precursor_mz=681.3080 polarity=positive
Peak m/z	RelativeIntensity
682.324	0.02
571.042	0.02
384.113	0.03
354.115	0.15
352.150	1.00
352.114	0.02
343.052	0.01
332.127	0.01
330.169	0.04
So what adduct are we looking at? [2M+Na]+
Which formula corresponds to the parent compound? C17H22F3NO2
Instrument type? Bruker timsTOF Pro 2
CE: 20 eV
Collision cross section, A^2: 246.3
